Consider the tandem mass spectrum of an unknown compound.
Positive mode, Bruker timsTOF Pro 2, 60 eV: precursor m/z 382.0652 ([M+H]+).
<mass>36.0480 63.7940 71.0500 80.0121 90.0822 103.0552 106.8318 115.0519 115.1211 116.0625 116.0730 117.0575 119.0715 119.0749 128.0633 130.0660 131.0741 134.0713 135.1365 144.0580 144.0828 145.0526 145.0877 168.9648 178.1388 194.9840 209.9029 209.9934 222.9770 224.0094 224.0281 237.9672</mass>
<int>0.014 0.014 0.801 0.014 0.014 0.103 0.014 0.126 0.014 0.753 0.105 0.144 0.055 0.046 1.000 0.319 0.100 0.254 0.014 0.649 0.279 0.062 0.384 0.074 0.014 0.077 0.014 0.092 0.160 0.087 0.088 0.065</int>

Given [M+H]+, one obtains M = 382.0652 - 1.0073 = 381.0579 Da.
The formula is C17H20BrNO4 (+0.9 ppm, RDBE 8).
Annotated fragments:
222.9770 C10H8BrO+, loss of C7H13NO3
144.0580 C10H8O+, loss of C7H13BrNO3
130.0660 C9H8N+, loss of C8H13BrO4
128.0633 C10H8+, loss of C7H13BrNO4
117.0575 C8H7N+, loss of C9H14BrO4
116.0730 C5H10NO2+, loss of C12H11BrO2
116.0625 C9H8+, loss of C8H13BrNO4
103.0552 C8H7+, loss of C9H14BrNO4
71.0500 C4H7O+, loss of C13H14BrNO3
Cleavage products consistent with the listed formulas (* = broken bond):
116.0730 *N(*)C(=O)C1CCCO1
71.0500 *C1CCCO1
So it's COC(=O)C1CN(C(=O)C2CCCO2)CC1c1ccc(Br)cc1, which fits C17H20BrNO4.
